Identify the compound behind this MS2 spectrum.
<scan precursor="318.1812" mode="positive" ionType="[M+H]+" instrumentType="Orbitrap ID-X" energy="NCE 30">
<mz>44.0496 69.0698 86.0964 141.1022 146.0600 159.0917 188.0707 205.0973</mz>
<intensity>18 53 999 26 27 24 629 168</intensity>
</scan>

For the [M+H]+ case the neutral comes to 318.1812 - 1.0073 = 317.1739 Da.
Exam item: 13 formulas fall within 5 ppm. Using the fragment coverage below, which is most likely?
C17H23N3O3 -0.1 ppm, 100%
C8H25FN7O3P -0.4 ppm, 99%
C12H24ClN7O +2.6 ppm, 97%
C10H20FN9O2 +4.8 ppm, 97%
Equal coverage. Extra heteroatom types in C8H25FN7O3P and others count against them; C17H23N3O3 stands (-0.1 ppm, RDBE 8).
How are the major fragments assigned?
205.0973 C11H13N2O2+, loss of C6H11NO
188.0707 C11H10NO2+, loss of C6H14N2O
86.0964 C5H12N+, loss of C12H12N2O3; leucine/isoleucine immonium
69.0698 C5H9+, loss of C12H15N3O3
Which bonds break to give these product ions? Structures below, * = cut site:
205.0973 *NC(Cc1c[nH]c2ccccc12)C(=O)O
188.0707 *C(Cc1c[nH]c2ccccc12)C(=O)O
86.0964 *C(N)C(C)CC
69.0698 *C(*)C(C)CC
Compound: isoleucyltryptophan. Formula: C17H23N3O3. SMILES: CCC(C)C(N)C(=O)NC(Cc1c[nH]c2ccccc12)C(=O)O.
Stereoisomers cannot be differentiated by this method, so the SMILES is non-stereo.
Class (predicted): Amino acids, peptides, and analogues
